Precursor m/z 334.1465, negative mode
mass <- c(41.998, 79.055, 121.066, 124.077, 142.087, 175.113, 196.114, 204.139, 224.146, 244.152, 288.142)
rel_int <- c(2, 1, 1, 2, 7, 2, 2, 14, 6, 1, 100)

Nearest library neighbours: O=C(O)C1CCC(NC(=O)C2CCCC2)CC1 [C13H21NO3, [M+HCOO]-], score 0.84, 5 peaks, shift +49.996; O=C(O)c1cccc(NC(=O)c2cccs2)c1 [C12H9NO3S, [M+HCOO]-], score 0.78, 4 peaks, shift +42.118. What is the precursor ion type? [M+HCOO]-. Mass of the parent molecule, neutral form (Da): 289.1489. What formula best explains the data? C14H21F2NO3. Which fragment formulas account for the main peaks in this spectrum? 288.142 C14H20F2NO3-; 204.139 C13H18NO-; 142.087 C7H12NO2-. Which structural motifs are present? carboxylic acid; amide; piperidine. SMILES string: O=C(O)CC1CCN(C(=O)C2CCC(F)(F)CC2)CC1. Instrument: Orbitrap ID-X, MSn scans merged into one pseudo-MS2. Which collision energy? stepped or merged NCE 15/20/40/60.
